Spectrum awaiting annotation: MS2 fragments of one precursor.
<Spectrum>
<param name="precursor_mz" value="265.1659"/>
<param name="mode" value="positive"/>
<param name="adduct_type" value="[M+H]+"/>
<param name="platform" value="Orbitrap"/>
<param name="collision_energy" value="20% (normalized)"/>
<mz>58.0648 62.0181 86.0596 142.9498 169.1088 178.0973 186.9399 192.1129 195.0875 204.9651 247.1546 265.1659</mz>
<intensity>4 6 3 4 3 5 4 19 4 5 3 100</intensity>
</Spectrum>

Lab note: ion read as [M+H]+, so M = 265.1659 - 1.0073 = 264.1586 Da.
Entry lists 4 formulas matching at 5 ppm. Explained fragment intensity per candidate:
C13H20N4O2 0.0 ppm, 68%
C13H28OS2 +1.8 ppm, 21%
C8H21ClN8 +3.2 ppm, 53%
C10H21FN4O3 -4.3 ppm, 13%
Peak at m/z 86.0596: consistent with C4H8NO+ from C13H20N4O2, impossible for C8H21ClN8.
Formula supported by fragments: C13H20N4O2, 0.0 ppm, RDBE 6.
Peak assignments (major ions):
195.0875 C8H11N4O2+, loss of C5H10
192.1129 C10H14N3O+, loss of C3H7NO
178.0973 C9H12N3O+, loss of C4H9NO
86.0596 C4H8NO+, loss of C9H13N3O
58.0648 C3H8N+, loss of C10H13N3O2
These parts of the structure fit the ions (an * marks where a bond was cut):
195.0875 *C(=O)Nc1cnn(CC(=O)N(C)C)c1
192.1129 *Cn1cc(NC(=O)C2CC2(C)C)cn1
178.0973 *n1cc(NC(=O)C2CC2(C)C)cn1
86.0596 *CC(=O)N(C)C
Spectrum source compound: C1(C(=O)Nc2cnn(CC(=O)N(C)C)c2)CC1(C)C, C13H20N4O2.
